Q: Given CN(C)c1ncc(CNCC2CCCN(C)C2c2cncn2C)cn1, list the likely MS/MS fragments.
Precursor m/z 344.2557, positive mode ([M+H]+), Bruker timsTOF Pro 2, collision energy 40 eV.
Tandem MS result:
ABUNDANT (30-100%):
136.0878
LESS ABUNDANT (5-30%):
165.1142 / 110.0973 / 98.0972 / 83.0611
LOW ABUNDANCE (0-5%):
180.1503 / 138.1031 / 125.1079 / 119.0613 / 109.0768
CCS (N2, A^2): 179.4
